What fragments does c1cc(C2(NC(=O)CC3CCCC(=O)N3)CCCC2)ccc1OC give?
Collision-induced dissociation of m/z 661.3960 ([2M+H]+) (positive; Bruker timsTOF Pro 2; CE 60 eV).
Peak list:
175.112 999,
121.065 143,
157.098 132,
98.061 60,
140.071 54
